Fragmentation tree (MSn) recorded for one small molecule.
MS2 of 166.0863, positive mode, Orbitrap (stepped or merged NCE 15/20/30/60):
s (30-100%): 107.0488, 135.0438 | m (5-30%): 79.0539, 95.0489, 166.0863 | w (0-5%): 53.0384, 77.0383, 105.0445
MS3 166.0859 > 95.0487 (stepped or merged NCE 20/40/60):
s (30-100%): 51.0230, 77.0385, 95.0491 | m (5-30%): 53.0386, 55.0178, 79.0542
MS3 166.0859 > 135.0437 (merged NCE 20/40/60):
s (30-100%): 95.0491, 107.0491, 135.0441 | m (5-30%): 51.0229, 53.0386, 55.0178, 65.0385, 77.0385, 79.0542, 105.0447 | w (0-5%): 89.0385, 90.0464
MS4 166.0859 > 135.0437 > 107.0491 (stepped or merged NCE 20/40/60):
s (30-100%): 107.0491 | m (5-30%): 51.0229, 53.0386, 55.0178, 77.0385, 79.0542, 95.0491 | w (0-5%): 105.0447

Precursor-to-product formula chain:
C9H12NO2+ -(C3H5NO)-> C6H7O+
C9H12NO2+ -(CH5N)-> C8H7O2+ -(CO)-> C7H7O+
adduct	[M+H]+
formula	C9H11NO2
smiles	c1cc(CNC)ccc1C(=O)O
name	4-[(methylamino)methyl]benzoic acid
